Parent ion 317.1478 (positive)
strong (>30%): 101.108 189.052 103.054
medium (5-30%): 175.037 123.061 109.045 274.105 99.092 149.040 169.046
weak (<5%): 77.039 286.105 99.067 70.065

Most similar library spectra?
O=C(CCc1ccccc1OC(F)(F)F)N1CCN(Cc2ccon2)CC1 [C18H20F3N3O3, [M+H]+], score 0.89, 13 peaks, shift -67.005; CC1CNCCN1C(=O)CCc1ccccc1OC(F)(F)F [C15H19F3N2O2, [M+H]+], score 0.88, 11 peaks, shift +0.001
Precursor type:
[M+H]+
Formula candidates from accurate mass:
C11H25ClN2O6 (+1.3 ppm), C15H19F3N2O2 (+2.1 ppm), C11H26FN2O3PS (+6.2 ppm); 43 CHNOPSFCl formulas within 10 ppm
Empirical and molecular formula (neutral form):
C15H19F3N2O2
Structure, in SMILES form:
CN1CCN(C(=O)CCc2ccccc2OC(F)(F)F)CC1
Instrument:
Bruker timsTOF Pro 2
Which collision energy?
40 eV
Collision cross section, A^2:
165.0
